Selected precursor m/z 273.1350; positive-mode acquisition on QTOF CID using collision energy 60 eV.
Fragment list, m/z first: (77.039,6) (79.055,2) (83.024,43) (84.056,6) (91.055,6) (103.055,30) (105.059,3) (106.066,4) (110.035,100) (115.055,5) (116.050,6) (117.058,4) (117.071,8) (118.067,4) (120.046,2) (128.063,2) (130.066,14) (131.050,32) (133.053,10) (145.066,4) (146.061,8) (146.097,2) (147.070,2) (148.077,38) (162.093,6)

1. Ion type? [M+H]+
2. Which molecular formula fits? C14H16N4O2
3. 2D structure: CC1CCN(C(=O)c2ncn(C)n2)c2c(O)cccc21
